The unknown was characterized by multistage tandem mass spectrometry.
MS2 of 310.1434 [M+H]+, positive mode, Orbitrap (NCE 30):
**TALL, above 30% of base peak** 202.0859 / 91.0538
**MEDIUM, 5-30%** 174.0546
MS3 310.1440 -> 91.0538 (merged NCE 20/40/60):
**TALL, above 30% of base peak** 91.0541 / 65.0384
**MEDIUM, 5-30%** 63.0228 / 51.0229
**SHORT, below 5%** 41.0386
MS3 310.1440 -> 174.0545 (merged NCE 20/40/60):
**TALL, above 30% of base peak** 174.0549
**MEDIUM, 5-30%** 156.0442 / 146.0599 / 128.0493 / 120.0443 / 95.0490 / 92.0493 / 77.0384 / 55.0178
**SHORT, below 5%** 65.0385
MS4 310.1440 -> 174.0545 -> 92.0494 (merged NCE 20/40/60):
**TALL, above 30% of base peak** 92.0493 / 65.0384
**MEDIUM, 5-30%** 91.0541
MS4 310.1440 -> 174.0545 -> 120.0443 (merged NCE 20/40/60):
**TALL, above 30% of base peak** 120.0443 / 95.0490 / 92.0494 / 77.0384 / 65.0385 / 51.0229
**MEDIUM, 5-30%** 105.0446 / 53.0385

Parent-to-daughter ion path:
C19H20NO3+ -(C12H13NO3)-> C7H7+
C19H20NO3+ -(C9H12O)-> C10H8NO2+ -(C3H2O)-> C7H6NO+
formula: C19H19NO3
smiles: O=c1c(CCCOCc2ccccc2)c(O)[nH]c2ccccc12
